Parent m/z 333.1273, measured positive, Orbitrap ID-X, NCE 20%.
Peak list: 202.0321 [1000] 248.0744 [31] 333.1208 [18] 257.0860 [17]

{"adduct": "[M+H]+", "candidate_formulas": "C17H17F5O (+0.2 ppm), C10H20N8OS2 (-0.4 ppm), C17H20N2O3S (+1.7 ppm), C14H21FN2O4S (-1.8 ppm), C14H18F2N2O5 (+5.0 ppm); 37 CHNOPSFCl formulas within 5 ppm", "formula": "C17H20N2O3S", "precursor_ion": "C17H21N2O3S+", "groups": "ester, urea, benzene ring, thiophene", "smiles": "CCCNC(=O)Nc1cc(-c2ccccc2)sc1C(=O)OCC"}
